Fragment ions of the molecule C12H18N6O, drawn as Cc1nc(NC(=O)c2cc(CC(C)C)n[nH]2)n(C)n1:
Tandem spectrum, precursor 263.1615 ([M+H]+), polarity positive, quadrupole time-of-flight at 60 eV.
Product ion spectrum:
108.032:100 151.087:80 80.037:65 113.083:17 79.029:15 121.040:7 139.062:6 77.039:4 82.052:2
Ion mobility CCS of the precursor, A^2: 164.1
